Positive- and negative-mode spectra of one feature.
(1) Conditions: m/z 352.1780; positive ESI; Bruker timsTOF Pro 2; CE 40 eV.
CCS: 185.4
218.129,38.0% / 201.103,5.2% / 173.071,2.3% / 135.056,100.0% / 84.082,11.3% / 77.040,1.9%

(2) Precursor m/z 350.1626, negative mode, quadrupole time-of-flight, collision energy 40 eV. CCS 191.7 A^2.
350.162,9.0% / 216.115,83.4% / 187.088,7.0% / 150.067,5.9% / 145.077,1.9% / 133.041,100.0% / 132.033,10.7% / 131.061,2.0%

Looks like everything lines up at 351.1707 from 352.1780 as [M+H]+; 351.1699 from 350.1626 as [M-H]- neutral.
FORMULA	C19H21N5O2
FRAGMENTS	from the [M+H]+ precursor, 218.129 C12H16N3O+, 201.103 C12H13N2O+, 135.056 C7H7N2O+, 84.082 C5H10N+
SMILES	O=C(c1n[nH]c2c1CCC2)N1CCC(n2c(=O)[nH]c3ccccc32)CC1
